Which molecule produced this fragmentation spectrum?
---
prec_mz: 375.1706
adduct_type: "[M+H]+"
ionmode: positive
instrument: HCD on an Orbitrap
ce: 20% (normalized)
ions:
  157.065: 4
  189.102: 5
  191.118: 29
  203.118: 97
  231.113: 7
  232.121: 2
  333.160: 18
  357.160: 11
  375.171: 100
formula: C23H22N2O3
smiles: CC(=O)N1CCCc2ccc(NC(=O)COc3ccc4ccccc4c3)cc21
